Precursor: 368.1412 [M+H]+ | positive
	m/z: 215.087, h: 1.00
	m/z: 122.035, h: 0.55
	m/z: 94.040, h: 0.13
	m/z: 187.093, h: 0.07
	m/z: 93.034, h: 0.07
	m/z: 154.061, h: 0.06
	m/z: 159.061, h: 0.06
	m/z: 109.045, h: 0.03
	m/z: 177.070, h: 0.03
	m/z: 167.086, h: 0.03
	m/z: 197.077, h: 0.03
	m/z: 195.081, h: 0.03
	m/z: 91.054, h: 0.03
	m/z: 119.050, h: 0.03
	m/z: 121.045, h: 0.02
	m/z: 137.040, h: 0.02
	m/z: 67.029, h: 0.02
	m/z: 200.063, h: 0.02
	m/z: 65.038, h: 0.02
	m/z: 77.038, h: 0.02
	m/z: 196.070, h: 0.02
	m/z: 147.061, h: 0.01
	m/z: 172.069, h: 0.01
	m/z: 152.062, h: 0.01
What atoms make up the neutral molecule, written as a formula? C20H18FN3O3
Key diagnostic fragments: 109.045 = fluorobenzyl, 91.054 = benzyl/tropylium
Tentative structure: COC(=O)c1ccc(NC(C)c2ccc(Oc3ccccc3)c(F)c2)nn1
Name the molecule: methyl 6-{[1-(3-fluoro-4-phenoxyphenyl)ethyl]amino}pyridazine-3-carboxylate
Which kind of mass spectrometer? Bruker timsTOF Pro 2
Energy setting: 40 eV
CCS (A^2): 195.1
